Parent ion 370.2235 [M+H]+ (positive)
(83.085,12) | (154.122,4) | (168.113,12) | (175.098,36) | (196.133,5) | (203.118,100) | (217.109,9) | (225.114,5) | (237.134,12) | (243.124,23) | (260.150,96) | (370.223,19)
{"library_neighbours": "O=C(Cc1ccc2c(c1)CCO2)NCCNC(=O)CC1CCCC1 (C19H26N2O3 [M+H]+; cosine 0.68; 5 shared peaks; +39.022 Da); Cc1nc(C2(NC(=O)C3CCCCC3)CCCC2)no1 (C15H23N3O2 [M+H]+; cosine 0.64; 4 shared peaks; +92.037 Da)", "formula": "C20H27N5O2", "fragments": "260.150 C13H18N5O+, 243.124 C13H15N4O+, 217.109 C11H13N4O+, 175.098 C9H11N4+, 83.085 C6H11+", "smiles": "CC(CC(=O)NCc1cccnc1-n1ccnc1)NC(=O)C1CCCCC1", "instrument": "Orbitrap ID-X", "collision_energy": "NCE 30%"}
